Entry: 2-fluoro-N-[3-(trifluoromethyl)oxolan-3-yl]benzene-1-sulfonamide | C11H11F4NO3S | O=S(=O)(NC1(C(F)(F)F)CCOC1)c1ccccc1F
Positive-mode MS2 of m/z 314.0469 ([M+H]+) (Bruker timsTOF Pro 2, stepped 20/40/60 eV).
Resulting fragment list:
+++ >30%: 95.030 138.053 [C5H7F3N+] 158.992. ++ 5-30%: 74.016 75.024 91.036 [C4H5F2+] 111.025 123.036 [C3H9NO2S+] 314.047 [C11H12F4NO3S+]. + <5%: 83.030 98.041 118.047 [C5H6F2N+].
Ion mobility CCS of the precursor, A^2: 151.8
